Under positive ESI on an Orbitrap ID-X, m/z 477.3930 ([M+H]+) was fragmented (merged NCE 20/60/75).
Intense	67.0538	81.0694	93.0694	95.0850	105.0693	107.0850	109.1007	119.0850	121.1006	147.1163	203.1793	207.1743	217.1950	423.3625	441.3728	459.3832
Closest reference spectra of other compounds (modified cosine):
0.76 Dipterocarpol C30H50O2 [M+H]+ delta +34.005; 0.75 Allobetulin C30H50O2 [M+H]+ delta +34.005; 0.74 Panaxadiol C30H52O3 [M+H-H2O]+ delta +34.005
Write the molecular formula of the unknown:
C30H52O4
Formula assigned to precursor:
C30H53O4+
Chemical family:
Prenol lipids / Triterpenoids
NP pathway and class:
Terpenoids / Triterpenoids
Proposed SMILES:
CC(C)=CCCC(C)(O)C1CCC2(C)C1C(O)CC1C3(C)CCC(O)C(C)(C)C3C(O)CC12C
Name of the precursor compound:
Protopanaxatriol
In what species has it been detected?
Panax ginseng
